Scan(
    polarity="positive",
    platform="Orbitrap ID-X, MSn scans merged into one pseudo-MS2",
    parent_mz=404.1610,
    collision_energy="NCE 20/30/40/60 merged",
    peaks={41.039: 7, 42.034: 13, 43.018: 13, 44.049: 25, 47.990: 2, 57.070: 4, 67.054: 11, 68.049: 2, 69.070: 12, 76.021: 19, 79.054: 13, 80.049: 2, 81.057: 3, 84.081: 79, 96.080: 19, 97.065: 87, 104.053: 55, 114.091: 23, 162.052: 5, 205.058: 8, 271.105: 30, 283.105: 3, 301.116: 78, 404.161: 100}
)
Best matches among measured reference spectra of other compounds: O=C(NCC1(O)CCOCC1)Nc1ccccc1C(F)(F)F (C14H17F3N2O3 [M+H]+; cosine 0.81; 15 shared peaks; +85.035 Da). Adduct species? [M+H]+. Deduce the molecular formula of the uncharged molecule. C18H24F3N3O2S. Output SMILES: c1ccc(NC(=O)NCC2(N3CCSCC3)CCOCC2)cc1C(F)(F)F.
